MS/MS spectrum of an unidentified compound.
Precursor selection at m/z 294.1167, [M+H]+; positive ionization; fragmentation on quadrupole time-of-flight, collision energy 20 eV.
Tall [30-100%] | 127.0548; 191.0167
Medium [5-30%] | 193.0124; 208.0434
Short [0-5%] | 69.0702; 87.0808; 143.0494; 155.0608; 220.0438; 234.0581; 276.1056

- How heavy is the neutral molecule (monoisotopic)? 293.1086
- The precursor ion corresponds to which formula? C15H20NO3S+
- Major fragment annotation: 208.0434 C10H10NO2S+; 191.0167 C10H7O2S+; 127.0548 C10H7+
- What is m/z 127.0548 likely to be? C10H7+
- Seeing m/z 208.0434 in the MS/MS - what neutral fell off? C5H10O
- what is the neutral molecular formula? C15H19NO3S
- Calc. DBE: 7
- What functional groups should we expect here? alcohol, sulfonamide, benzene ring
- Predicted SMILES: CC(CO)C(C)NS(=O)(=O)c1cccc2ccccc12
